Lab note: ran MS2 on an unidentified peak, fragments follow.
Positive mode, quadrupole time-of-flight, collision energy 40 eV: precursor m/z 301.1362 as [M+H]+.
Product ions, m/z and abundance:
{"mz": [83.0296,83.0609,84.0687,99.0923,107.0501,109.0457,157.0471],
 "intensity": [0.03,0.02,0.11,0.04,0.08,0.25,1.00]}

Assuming [M+H]+, subtracting the adduct gives 301.1362 - 1.0073 = 300.1289 Da for the neutral.
36 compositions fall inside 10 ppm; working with C14H18F2N2O3 (+1.2 ppm; RDBE 6).
What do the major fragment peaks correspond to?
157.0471 C8H7F2O+, loss of C6H12N2O2
99.0923 C5H11N2+, loss of C9H8F2O3
84.0687 C4H8N2+, loss of C10H11F2O3
Fragmentation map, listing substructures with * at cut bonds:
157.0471 *Cc1cccc(OC(F)F)c1
84.0687 *N1CCN(*)CC1
Output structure O=C(O)CN1CCN(Cc2cccc(OC(F)F)c2)CC1, formula C14H18F2N2O3.
